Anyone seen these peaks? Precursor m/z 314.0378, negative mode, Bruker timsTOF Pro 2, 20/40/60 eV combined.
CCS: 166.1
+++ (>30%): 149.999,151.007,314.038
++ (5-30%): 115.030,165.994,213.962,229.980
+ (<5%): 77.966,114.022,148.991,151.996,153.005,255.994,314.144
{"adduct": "[M-H]-", "fragments": "229.980 C7H5ClN3O2S-; 213.962 C7H3ClN2O2S-; 151.007 C7H4ClN2-; 115.030 C7H3N2-", "formula": "C12H14ClN3O3S", "name": "5-chloro-N-[(1r,3s)-3-hydroxy-3-methylcyclobutyl]-1H-pyrrolo[2,3-b]pyridine-3-sulfonamide", "smiles": "c1c(Cl)cnc2[nH]cc(S(=O)(=O)NC3CC(C)(O)C3)c12"}
